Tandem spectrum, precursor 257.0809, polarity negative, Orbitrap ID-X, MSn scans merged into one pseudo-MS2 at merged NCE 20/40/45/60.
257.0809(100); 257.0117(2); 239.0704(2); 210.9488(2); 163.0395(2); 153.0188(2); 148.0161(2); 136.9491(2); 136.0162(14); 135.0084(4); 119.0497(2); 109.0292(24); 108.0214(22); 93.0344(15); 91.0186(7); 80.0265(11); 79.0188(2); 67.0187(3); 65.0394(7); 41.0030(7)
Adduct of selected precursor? [M-H]-
Formula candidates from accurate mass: C9H15N4O3P (0.0 ppm), C6H13F3N6S (+2.8 ppm), C8H19FN2O2S2 (+3.8 ppm), C15H14O4 (-4.0 ppm); 13 CHNOPSFCl formulas within 5 ppm
State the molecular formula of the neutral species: C15H14O4
Output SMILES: CC(C(=O)c1ccc(O)cc1O)c1ccc(O)cc1
Identity: O-Desmethylangolensin
